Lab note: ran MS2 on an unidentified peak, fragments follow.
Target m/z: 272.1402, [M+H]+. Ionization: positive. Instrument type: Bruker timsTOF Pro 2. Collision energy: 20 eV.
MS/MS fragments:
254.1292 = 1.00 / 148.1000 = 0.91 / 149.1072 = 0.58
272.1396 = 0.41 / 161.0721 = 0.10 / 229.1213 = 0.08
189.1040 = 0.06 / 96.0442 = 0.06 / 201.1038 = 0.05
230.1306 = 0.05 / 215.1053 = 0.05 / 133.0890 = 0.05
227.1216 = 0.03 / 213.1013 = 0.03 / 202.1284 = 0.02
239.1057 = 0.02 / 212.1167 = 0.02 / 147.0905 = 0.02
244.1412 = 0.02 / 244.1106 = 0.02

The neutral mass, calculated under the [M+H]+ assumption, is 272.1402 - 1.0073 = 271.1329 Da.
Candidates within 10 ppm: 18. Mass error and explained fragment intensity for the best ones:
C12H18FN3O3 -1.1 ppm, 96%
C7H19ClFN7O +2.1 ppm, 94%
C15H17N3O2 +3.1 ppm, 98%
C8H14FN9O +8.8 ppm, 99%
Fragment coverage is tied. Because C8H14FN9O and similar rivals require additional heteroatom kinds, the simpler C15H17N3O2 is chosen (+3.1 ppm; RDBE 9).
Consistent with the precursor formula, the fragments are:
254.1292 C15H16N3O+, loss of water (H2O)
230.1306 C13H16N3O+, loss of C2H2O
201.1038 C12H13N2O+, loss of C3H5NO
189.1040 C11H13N2O+, loss of C4H5NO
161.0721 C9H9N2O+, loss of C6H9NO
149.1072 C9H13N2+, loss of C6H5NO2
148.1000 C9H12N2+, loss of C6H6NO2
133.0890 C9H11N+, loss of C6H7N2O2
96.0442 C5H6NO+, loss of C10H12N2O
Candidate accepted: Cc1cc(CC(=O)Nc2ccc3c(c2)CCCN3)no1, C15H17N3O2.
